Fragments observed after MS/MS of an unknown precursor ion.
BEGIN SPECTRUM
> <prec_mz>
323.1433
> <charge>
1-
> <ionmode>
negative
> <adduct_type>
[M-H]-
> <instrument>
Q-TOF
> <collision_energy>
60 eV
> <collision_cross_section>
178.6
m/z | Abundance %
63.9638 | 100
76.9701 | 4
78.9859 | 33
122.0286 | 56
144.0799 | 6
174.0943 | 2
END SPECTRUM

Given [M-H]-, one obtains M = 323.1433 + 1.0073 = 324.1506 Da.
Elemental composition C16H24N2O3S (-0.6 ppm, RDBE 6), picked from 41 formulas within 10 ppm.
Main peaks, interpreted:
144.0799 C10H10N-, loss of C6H13NO3S
122.0286 C3H8NO2S-, loss of C13H15NO
78.9859 CH3O2S-, loss of C15H20N2O
76.9701 CHO2S-, loss of C15H22N2O
63.9638 O2S-, loss of C16H23N2O
Fragment-to-structure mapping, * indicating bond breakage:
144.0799 *NC1CCc2ccccc2C1
78.9859 *CS(*)(=O)=O
76.9701 *CS(*)(=O)=O
Spectrum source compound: CCN(CC)S(=O)(=O)CC(=O)NC1CCc2ccccc2C1, C16H24N2O3S.
